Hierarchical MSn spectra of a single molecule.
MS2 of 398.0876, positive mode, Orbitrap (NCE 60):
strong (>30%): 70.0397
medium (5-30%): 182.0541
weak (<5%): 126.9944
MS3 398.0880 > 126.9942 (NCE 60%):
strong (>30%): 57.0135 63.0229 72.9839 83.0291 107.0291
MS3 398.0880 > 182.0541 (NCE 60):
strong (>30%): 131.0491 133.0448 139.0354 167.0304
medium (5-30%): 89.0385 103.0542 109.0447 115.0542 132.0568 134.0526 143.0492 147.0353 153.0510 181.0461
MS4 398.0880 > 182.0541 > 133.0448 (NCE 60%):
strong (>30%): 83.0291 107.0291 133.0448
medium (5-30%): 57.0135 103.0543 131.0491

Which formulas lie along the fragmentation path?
C18H16ClF3N3O2+ -(C12H12F3N3O)-> C6H4ClO+
Which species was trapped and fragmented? [M+H]+. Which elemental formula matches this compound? C18H15ClF3N3O2. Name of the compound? Mefentrifluconazole. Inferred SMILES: O(c1ccc(Cl)cc1)c1ccc(C(C)(O)Cn2cncn2)c(C(F)(F)F)c1.
